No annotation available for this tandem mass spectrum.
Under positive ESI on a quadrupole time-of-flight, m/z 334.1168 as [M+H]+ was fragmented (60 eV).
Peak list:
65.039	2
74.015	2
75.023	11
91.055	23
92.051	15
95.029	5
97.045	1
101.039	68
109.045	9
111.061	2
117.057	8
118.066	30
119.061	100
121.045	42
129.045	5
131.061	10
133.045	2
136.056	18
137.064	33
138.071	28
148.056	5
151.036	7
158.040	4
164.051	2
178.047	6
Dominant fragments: 121.045 C8H6F+, 119.061 C7H7N2+, 101.039 C8H5+. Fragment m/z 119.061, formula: C7H7N2+. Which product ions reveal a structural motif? 109.045 = fluorobenzyl; 91.055 = benzyl/tropylium. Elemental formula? C17H14F3N3O. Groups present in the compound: amide; benzene ring; imidazole; aryl fluoride. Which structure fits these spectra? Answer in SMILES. O=C(NC(Cn1cnc2ccccc21)c1ccc(F)cc1)C(F)F.
